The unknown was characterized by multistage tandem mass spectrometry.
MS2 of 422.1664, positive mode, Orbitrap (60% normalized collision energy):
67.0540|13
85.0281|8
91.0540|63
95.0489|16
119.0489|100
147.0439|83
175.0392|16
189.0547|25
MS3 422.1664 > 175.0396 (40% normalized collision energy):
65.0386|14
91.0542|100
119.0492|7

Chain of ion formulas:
C17H28NO11+ -(C7H21NO8)-> C10H7O3+
ADDUCT: [M+NH4]+
FORMULA: C17H24O11
CLASS: Terpene glycosides
SMILES: COC(=O)C1=COC(OC2OC(CO)C(O)C(O)C2O)C2C(CO)=CC(O)C12
NAME: Deacetylasperulosidic acid methyl ester
